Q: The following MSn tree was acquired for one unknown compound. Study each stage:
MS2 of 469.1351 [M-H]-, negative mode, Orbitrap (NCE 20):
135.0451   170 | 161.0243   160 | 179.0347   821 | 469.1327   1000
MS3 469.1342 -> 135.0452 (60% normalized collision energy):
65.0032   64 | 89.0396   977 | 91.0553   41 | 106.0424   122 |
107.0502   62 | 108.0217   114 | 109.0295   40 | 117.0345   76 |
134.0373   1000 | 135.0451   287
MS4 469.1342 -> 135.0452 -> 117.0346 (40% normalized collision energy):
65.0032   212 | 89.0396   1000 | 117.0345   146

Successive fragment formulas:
C21H25O12- -(C13H18O10)-> C8H7O2- -(H2O)-> C8H5O-
Neutral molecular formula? C21H26O12
Deduced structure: C1(O)C(O)C(CO)OC(OC2C=CC(O)C(OC(=O)C=Cc3ccc(O)c(O)c3)C2O)C1O
